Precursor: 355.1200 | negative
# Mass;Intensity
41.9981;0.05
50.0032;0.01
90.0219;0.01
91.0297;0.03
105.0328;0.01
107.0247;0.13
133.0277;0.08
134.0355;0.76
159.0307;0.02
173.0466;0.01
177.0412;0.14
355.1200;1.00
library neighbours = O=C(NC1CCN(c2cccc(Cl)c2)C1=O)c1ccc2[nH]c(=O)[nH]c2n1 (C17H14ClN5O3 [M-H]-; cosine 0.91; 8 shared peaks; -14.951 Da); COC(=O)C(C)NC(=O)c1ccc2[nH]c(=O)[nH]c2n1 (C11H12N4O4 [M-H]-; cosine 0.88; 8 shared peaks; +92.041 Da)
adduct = [M-H]-
formula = C21H16N4O2
fragments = 177.0412 C7H5N4O2-, 134.0355 C6H4N3O-, 133.0277 C6H3N3O-, 41.9981 CNO-
diagnostic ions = 41.9981 = cyanate
groups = amide; benzene ring; pyridine; imidazole
smiles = O=C(c1ccc2[nH]c(=O)[nH]c2n1)N1Cc2ccccc2-c2ccccc2C1
instrument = Orbitrap ID-X
collision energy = stepped or merged NCE 20/45/60
